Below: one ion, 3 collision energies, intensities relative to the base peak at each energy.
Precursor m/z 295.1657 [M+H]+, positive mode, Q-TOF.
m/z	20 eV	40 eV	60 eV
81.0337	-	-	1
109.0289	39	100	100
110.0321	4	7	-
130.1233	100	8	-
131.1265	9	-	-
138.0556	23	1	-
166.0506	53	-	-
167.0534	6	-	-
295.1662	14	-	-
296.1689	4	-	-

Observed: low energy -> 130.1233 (C7H16NO+) base peak; high energy -> 109.0289 (C6H5O2+) base peak.
Identify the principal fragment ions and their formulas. 166.0506 C8H8NO3+, 138.0556 C7H8NO2+, 130.1233 C7H16NO+, 109.0289 C6H5O2+. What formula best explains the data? C15H22N2O4. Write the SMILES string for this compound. CCN(CC1CCOC1)C(=O)CNC(=O)c1ccoc1C.
